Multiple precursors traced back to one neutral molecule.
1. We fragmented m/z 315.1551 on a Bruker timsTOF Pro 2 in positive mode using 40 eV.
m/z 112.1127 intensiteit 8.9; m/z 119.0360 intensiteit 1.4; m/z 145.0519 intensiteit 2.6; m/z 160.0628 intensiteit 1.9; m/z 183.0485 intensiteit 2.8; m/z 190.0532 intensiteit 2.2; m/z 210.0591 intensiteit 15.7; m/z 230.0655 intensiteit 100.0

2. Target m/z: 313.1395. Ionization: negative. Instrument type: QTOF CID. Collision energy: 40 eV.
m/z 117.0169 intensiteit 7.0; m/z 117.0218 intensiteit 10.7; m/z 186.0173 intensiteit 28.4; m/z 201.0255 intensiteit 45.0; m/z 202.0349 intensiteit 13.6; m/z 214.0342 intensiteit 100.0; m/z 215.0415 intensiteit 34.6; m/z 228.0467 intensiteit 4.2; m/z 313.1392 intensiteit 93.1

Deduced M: 314.1478 from 315.1551 as [M+H]+; 314.1468 from 313.1395 as [M-H]-.
Predicted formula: C13H17F3N6. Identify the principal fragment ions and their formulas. from the [M-H]- precursor, 214.0342 C7H3F3N5-; 202.0349 C6H3F3N5-; 117.0218 C5HN4-. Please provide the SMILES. FC(F)(F)c1nc(NCCN2CCCCC2)c2nc[nH]c2n1. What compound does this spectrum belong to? N-[2-(piperidin-1-yl)ethyl]-2-(trifluoromethyl)-9H-purin-6-amine.
